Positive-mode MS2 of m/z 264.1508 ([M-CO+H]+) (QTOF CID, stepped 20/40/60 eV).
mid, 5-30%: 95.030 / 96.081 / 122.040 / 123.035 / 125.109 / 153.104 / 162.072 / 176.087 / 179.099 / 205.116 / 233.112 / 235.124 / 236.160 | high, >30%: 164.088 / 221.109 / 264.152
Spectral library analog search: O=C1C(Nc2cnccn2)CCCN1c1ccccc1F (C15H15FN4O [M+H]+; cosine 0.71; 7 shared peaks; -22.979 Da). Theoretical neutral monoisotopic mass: 291.1383. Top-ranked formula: C15H18FN3O2. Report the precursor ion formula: C14H19FN3O+. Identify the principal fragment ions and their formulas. 235.124 C13H16FN2O+, 221.109 C12H14FN2O+, 164.088 C10H11FN+, 125.109 C7H13N2+, 122.040 C7H5FN+. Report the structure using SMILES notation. O=C1CN(C2CCCN(c3ccccc3F)C2=O)CCN1. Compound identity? 4-[1-(2-fluorophenyl)-2-oxopiperidin-3-yl]piperazin-2-one.
